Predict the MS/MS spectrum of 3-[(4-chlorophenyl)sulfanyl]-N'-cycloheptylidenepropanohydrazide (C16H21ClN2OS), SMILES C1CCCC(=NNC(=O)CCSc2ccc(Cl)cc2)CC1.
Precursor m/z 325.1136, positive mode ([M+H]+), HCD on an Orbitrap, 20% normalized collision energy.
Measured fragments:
Strong: [127.1224 [C7H15N2+],325.1131 [C16H22ClN2OS+]]
Medium: [110.0959 [C7H12N+],181.1331 [C10H17N2O+],190.0410]
Weak: [171.0025 [C8H8ClS+],198.9965]
